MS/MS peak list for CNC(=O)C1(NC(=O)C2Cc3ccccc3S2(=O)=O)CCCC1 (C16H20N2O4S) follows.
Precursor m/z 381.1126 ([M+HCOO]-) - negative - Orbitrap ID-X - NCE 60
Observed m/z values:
- 212.1075: 115
- 167.0820: 999
- 167.0166: 136
- 147.0922: 119
- 141.0010: 450
- 138.0429: 113
- 44.9977: 321
- 41.9981: 547
